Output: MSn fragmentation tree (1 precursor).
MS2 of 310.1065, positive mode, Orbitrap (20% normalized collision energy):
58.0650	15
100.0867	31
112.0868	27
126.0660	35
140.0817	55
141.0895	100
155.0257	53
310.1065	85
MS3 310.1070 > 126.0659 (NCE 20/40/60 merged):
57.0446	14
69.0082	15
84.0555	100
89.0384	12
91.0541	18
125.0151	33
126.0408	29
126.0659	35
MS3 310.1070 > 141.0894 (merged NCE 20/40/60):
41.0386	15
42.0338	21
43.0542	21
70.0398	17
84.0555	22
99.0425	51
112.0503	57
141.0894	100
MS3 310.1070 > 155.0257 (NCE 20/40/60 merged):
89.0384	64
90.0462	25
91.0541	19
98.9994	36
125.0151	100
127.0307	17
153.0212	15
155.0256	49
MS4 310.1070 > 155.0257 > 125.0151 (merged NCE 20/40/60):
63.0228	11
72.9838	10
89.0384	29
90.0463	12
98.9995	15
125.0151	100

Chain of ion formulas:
C13H17ClN5O2+ -(C5H9N5O)-> C8H8ClO+ -(CH2O)-> C7H6Cl+
Which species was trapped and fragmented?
[M+H]+
State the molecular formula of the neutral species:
C13H16ClN5O2
Structure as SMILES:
CCCn1nnnc1NC(=O)COc1ccc(Cl)cc1C
